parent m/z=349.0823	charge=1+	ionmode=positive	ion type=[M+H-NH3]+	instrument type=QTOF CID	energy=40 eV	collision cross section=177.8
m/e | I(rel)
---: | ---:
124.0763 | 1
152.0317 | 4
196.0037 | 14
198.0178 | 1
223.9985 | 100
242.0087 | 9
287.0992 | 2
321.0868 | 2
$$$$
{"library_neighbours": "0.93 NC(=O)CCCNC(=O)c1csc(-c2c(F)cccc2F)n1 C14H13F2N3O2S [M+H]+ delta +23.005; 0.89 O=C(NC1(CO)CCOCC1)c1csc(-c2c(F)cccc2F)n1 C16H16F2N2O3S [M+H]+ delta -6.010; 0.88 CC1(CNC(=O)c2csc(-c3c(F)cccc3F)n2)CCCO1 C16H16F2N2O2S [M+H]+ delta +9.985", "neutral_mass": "365.1010", "formula": "C17H17F2N3O2S", "fragments": "223.9985 C10H4F2NOS+; 196.0037 C9H4F2NS+", "smiles": "CN(C(=O)c1csc(-c2ccc(F)c(F)c2)n1)C1(C(N)=O)CCCC1"}
